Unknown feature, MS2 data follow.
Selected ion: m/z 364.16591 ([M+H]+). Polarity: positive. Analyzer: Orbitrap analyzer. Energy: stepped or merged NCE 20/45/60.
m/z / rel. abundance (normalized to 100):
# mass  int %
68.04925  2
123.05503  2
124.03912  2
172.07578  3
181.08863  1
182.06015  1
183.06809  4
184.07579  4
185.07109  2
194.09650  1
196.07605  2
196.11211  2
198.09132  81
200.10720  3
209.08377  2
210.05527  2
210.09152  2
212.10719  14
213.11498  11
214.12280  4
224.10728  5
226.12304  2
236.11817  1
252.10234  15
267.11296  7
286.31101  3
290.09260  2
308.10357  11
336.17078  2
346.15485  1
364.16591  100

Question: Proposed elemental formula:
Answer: C21H21N3O3
Question: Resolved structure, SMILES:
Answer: CC1(C)C=CN2C(=O)C3=CCCN3C(=O)C2CC12Nc1ccccc1C2=O
Question: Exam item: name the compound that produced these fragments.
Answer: Austamide
Question: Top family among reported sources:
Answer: Trichocomaceae
